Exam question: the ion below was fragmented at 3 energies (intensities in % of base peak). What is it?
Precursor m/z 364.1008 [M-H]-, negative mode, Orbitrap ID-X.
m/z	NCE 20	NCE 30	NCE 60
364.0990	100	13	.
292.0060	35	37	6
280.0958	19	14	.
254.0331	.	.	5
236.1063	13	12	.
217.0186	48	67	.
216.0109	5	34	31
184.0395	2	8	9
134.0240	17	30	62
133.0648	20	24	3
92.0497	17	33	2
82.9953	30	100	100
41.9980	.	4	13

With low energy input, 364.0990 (C21H18NO3S-) is the prominent product ion; with high energy input, 82.9953 (C4H3S-) is.
Which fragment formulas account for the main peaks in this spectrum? 280.0958 C17H14NO3-, 236.1063 C16H14NO-, 217.0186 C11H7NO2S-, 216.0109 C11H6NO2S-, 134.0240 C7H4NO2-, 133.0648 C9H9O-, 92.0497 C6H6N-, 82.9953 C4H3S-
Give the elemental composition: C21H19NO3S
Predicted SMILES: Cc1ccc(C(=O)COc2cccc(NC(=O)c3cccs3)c2)cc1C
